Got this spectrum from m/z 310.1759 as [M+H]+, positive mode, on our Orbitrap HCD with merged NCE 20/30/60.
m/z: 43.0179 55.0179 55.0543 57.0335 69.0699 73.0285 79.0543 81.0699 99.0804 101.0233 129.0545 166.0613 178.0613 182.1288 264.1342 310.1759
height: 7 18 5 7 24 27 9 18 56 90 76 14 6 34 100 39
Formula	C15H23N3O4
Fragments	264.1342 C13H18N3O3+; 129.0545 C6H9O3+; 101.0233 C4H5O3+
Smiles	CCOC(=O)CCC(=O)Nc1cnn(CC2CCOCC2)c1
